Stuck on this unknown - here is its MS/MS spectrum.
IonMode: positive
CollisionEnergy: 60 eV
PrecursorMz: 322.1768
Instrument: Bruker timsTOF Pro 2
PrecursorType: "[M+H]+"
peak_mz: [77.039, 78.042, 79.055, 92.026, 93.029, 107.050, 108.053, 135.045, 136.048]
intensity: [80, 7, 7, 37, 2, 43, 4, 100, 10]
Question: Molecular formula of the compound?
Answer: C16H23N3O4
Question: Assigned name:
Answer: 2-({[4-(4-methoxybenzoyl)morpholin-2-yl]methyl}(methyl)amino)acetamide
Question: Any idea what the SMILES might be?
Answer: COc1ccc(C(=O)N2CCOC(CN(C)CC(N)=O)C2)cc1
